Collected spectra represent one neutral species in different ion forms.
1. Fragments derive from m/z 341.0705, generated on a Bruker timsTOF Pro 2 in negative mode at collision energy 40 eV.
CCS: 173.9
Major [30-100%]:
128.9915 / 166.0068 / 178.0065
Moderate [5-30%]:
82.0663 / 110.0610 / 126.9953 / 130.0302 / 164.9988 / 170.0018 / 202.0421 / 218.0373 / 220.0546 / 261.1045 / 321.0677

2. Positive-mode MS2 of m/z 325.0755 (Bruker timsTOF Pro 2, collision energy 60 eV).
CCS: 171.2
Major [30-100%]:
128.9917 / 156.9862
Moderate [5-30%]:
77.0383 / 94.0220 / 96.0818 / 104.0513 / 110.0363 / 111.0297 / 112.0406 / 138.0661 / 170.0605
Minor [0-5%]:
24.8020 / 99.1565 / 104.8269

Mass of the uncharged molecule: 342.0778 from 341.0705 as [M-H]-; 342.0788 from 325.0755 as [M+H-H2O]+.
Formula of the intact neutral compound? C15H16ClFN2O4
Formula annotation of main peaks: from the [M+H-H2O]+ precursor, 156.9862 C7H3ClFO+, 128.9917 C6H3ClF+, 96.0818 C6H10N+, 94.0220 C6H3F+, 77.0383 C6H5+
Name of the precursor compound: (2S,5S)-1-(5-chloro-2-fluorobenzoyl)-5-(methylcarbamoyl)piperidine-2-carboxylic acid
Translate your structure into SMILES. CNC(=O)C1CCC(C(=O)O)N(C(=O)c2cc(Cl)ccc2F)C1
